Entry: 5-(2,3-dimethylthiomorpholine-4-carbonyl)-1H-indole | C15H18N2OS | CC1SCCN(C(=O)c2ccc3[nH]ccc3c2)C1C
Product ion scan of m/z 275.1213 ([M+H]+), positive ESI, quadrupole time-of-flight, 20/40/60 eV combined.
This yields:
major, > 30 %: m/z 116.050; 144.045
moderate, 5–30 %: m/z 89.040
Collision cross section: 163.1
